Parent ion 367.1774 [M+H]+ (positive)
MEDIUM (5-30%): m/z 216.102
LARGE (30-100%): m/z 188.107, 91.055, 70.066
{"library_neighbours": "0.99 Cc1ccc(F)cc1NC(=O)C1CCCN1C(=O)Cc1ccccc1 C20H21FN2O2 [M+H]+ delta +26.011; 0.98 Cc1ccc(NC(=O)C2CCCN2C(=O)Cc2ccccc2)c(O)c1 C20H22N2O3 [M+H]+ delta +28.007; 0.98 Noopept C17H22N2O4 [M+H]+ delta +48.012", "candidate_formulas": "C20H22N4O3 (+2.5 ppm), C11H27N8O2PS (-3.8 ppm), C13H27N4O6P (+9.0 ppm), C19H27ClF4 (-9.9 ppm); 64 CHNOPSFCl formulas within 10 ppm", "formula": "C20H22N4O3", "precursor_ion": "C20H23N4O3+", "fragments": "188.107 C12H14NO+, 91.055 C7H7+, 70.066 C4H8N+", "smiles": "NC(=O)Nc1cccc(NC(=O)C2CCCN2C(=O)Cc2ccccc2)c1", "instrument": "Bruker timsTOF Pro 2", "collision_energy": "20/40/60 eV combined", "ccs": "189.6"}
